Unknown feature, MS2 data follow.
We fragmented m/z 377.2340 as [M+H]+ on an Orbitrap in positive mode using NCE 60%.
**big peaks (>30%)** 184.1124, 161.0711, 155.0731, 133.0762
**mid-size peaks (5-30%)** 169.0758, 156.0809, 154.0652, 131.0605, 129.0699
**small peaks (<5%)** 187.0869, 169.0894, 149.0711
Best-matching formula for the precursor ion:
C23H29N4O+
Exercise: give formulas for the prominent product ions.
161.0711 C9H9N2O+; 155.0731 C11H9N+; 133.0762 C8H9N2+
Molecular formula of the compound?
C23H28N4O
Which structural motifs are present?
amide, benzene ring, pyridine, indole, piperidine
Assigned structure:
CCc1cccc2c(C3CCN(c4ncccc4C(=O)N(C)C)CC3)c[nH]c12
